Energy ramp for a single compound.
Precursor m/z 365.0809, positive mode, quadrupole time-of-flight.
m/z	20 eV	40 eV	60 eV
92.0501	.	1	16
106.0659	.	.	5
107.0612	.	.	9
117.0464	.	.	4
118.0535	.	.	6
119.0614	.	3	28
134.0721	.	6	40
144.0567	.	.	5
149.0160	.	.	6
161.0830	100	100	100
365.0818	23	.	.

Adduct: [M+H]+. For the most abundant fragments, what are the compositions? 161.0830 C8H9N4+, 92.0501 C6H6N+. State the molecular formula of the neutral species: C19H13ClN4O2. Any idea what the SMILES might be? Oc1c(C(=O)Nc2cccc(-c3nnc[nH]3)c2)cc(Cl)c2ccccc12.
